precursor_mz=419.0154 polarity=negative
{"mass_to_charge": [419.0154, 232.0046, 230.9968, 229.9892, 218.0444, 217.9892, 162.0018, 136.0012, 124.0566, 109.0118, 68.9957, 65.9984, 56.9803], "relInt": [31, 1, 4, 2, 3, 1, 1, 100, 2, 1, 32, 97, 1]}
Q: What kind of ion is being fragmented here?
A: [M-H]-
Q: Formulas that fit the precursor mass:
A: C9H14Cl2F4N4O6 (+0.1 ppm), C16H12F4N2O3S2 (+0.3 ppm), C16H12F3O8P (+1.2 ppm), C17H8N8O2S2 (+3.6 ppm), C18H13ClF4O3S (+4.0 ppm); 167 CHNOPSFCl formulas within 5 ppm
Q: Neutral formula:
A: C16H12F4N2O3S2
Q: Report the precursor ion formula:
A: C16H11F4N2O3S2-
Q: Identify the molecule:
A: N-(4-fluoro-2-methylphenyl)-2-methyl-5-[5-(trifluoromethyl)-1,2-oxazol-3-yl]thiophene-3-sulfonamide
Q: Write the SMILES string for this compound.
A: Cc1cc(F)ccc1NS(=O)(=O)c1cc(-c2cc(C(F)(F)F)on2)sc1C
Q: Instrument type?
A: Orbitrap ID-X, MSn scans merged into one pseudo-MS2
Q: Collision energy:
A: stepped or merged NCE 20/40/45/60
